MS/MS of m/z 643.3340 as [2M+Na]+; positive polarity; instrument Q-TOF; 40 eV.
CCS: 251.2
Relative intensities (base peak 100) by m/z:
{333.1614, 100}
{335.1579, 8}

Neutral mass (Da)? 310.1715. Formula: C16H26N2O2S.
